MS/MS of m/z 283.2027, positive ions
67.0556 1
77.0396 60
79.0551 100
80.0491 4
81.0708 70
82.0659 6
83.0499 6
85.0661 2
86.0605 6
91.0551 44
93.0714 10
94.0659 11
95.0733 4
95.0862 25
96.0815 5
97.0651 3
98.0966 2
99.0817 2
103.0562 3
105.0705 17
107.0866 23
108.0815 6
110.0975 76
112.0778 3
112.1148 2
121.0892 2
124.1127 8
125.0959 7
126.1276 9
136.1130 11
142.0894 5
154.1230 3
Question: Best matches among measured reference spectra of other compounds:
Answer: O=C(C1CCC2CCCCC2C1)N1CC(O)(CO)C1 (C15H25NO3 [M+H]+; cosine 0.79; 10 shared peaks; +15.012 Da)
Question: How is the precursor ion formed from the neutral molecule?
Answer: [M+H]+
Question: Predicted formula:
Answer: C15H26N2O3
Question: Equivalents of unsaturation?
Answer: 4
Question: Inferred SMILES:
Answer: NC(=O)C1(CNC2CCOC23CCCC3)CCOCC1
Question: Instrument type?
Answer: Bruker timsTOF Pro 2
Question: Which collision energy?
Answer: 60 eV
